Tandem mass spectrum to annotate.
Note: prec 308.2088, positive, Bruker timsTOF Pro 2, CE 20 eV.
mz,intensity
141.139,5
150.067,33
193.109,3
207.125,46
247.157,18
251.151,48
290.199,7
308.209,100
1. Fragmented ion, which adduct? [M+H]+
2. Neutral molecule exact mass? 307.2008
3. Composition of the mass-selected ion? C15H26N5O2+
4. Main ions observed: 290.199 C15H24N5O+, 251.151 C12H19N4O2+, 247.157 C13H19N4O+, 207.125 C10H15N4O+, 150.067 C7H8N3O+
5. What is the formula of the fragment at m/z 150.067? C7H8N3O+
6. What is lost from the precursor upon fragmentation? H2O (water) to 290.199
7. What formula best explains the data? C15H25N5O2
8. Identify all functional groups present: amide; alcohol; tertiary amine; aniline nitrogen; piperazine
9. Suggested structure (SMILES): C1C(C)N(CCO)C(C)CN1C(=O)c1cnc(N(C)C)cn1
